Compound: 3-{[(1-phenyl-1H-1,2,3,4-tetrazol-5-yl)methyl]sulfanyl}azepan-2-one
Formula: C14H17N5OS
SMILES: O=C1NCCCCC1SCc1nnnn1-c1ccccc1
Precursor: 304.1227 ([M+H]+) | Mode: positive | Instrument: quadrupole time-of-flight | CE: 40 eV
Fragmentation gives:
strong (>30%): 82.065 [C5H8N+] 101.042 [C5H9S+] 119.061 130.069 [C6H12NS+] 158.064 [C7H12NOS+] 163.033
medium (5-30%): 96.081 [C6H10N+] 112.076 [C6H10NO+] 116.053 [C5H10NS+] 128.053 [C6H10NS+] 131.061 144.048 [C6H10NOS+]
Collision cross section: 168.5
